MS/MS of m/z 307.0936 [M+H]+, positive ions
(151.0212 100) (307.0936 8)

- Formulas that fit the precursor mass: C15H18N2OS2 (+0.9 ppm), C14H14N2O6 (+3.7 ppm), C11H19Cl2F3N2 (-4.6 ppm); 33 CHNOPSFCl formulas within 5 ppm
- what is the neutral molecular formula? C15H18N2OS2
- Annotate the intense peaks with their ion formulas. 151.0212 C8H7OS+
- What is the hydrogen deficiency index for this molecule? 8
- Functional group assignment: amide; thioether; benzene ring; thiazole
- Translate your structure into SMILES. CC(C)(C)c1csc(NC(=O)c2ccccc2SC)n1
- MS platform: Orbitrap ID-X
- Which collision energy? 30% (normalized)
